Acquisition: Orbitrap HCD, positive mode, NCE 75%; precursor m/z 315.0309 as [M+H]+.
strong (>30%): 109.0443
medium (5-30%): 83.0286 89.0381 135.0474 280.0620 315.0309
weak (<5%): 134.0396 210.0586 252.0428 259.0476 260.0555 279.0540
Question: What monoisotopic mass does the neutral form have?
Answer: 314.0234
Question: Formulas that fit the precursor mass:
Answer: C14H7ClF4N2 (+0.7 ppm), C10H11N4O4PS (-0.8 ppm), C10H8F5N2O2P (-2.3 ppm), C13H12Cl2N2O3 (+3.6 ppm), C14H9F3O3S (+3.7 ppm); 48 CHNOPSFCl formulas within 5 ppm
Question: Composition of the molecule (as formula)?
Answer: C14H7ClF4N2
Question: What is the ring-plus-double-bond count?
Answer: 10
Question: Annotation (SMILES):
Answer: Fc1ccc(-c2cn3cc(C(F)(F)F)cc(Cl)c3n2)cc1
